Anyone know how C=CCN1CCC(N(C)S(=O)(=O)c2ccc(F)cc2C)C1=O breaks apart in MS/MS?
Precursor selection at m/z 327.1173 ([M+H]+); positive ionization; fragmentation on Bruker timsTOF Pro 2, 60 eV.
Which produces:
Peak m/z	Int. %
109.0454	100
83.0299	46
124.0762	36
96.0814	21
89.0394	5
70.0659	4
68.0504	4
98.0608	3
84.0451	2
CCS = 169.2
